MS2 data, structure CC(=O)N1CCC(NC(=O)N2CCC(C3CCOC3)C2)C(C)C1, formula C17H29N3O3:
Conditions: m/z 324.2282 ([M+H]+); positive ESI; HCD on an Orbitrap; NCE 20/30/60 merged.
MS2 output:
{55.054, 8},{67.054, 11},{70.065, 16},{95.085, 15},{98.096, 28},{139.123, 25},{140.107, 24},{141.102, 16},{142.123, 100},{168.102, 25},{183.113, 57},{324.228, 15}
